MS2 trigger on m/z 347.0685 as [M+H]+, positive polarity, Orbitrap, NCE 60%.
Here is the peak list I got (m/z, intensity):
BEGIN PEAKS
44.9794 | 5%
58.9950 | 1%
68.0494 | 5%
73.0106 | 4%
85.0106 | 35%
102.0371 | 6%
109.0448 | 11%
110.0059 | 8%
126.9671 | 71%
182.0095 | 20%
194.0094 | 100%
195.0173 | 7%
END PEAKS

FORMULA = C17H15FN2OS2
SMILES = Cc1nc(-c2cccs2)sc1CNC(=O)Cc1ccccc1F
